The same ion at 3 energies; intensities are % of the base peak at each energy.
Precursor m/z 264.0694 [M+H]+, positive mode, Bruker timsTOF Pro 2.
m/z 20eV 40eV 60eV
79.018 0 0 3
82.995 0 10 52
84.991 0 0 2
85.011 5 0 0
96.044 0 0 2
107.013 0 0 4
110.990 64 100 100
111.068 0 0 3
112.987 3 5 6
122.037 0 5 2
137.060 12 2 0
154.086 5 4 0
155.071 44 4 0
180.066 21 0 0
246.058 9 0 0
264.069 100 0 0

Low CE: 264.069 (C13H14NO3S+) most intense. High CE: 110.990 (C5H3OS+) most intense.
- Formula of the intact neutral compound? C13H13NO3S
- What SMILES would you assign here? c1sccc1C(=O)Nc1cc(OC)cc(OC)c1
